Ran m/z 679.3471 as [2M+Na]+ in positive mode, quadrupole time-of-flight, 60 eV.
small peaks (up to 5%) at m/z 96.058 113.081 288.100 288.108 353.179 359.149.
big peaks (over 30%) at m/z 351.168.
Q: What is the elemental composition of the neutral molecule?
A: C19H24N2O3
Q: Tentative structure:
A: CC(c1ccco1)N(C)C(=O)NCC1CCOC1c1ccccc1
